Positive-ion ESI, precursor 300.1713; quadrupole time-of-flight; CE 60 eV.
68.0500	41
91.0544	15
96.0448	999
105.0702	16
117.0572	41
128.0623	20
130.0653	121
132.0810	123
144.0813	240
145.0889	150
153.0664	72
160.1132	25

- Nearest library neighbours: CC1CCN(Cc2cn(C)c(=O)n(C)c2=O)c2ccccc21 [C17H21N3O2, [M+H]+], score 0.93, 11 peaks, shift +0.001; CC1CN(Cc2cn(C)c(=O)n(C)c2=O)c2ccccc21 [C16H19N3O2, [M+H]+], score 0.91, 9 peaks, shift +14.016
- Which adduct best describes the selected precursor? [M+H]+
- From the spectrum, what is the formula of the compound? C17H21N3O2
- Fragmentation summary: 153.0664 C7H9N2O2+; 145.0889 C10H11N+; 144.0813 C10H10N+; 132.0810 C9H10N+; 130.0653 C9H8N+
- SMILES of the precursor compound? Cn1cc(CN2c3ccccc3CC2(C)C)c(=O)n(C)c1=O
- What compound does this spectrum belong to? 5-[(2,2-dimethyl-2,3-dihydro-1H-indol-1-yl)methyl]-1,3-dimethyl-1,2,3,4-tetrahydropyrimidine-2,4-dione
